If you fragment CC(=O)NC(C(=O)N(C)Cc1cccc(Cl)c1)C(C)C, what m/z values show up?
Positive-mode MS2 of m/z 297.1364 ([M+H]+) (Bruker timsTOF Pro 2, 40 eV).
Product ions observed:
125.015: 100 "C7H6Cl+", 72.080: 45 "C4H10N+", 114.090: 7 "C6H12NO+", 99.000: 2
